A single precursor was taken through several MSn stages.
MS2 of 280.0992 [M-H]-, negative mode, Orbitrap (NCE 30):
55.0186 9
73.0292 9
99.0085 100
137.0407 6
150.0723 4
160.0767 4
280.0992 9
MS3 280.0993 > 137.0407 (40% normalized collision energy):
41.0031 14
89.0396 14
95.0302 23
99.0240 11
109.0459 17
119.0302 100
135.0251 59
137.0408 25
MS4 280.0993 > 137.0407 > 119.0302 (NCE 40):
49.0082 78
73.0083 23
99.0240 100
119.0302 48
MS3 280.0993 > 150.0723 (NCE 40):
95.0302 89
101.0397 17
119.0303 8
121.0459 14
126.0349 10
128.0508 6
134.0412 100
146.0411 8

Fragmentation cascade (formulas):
C14H15FNO4- -(C6H9NO3)-> C8H6FO- -(H2O)-> C8H4F-
C14H15FNO4- -(C5H6O4)-> C9H9FN-
Candidate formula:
C14H16FNO4
Structure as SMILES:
O=C(O)CCC(=O)N1CCOC(c2ccc(F)cc2)C1
